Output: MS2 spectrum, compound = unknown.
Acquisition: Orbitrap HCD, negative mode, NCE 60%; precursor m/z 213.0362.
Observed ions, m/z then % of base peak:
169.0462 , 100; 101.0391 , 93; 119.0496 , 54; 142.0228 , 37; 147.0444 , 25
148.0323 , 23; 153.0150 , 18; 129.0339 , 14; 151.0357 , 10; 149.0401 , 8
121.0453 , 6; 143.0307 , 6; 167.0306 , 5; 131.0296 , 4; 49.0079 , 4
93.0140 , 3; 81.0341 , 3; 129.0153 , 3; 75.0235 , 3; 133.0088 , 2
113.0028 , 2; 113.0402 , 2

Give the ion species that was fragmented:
[M-H]-
Observed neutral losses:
CO2 (carbon dioxide) to 169.0462
Best-fit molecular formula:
C10H8F2O3
What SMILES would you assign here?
O=C(O)C1COc2c(F)cc(F)cc2C1
Which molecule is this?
6,8-difluoro-3,4-dihydro-2H-1-benzopyran-3-carboxylic acid
